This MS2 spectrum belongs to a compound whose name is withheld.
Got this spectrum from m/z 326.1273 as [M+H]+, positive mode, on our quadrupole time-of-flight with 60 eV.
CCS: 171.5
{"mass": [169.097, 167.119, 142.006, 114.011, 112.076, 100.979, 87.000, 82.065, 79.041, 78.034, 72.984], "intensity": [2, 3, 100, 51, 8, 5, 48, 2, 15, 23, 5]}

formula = C15H20ClN3O3
smiles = CC(=O)N1CCOC2CCN(C(=O)c3cc(Cl)cn3C)CC21
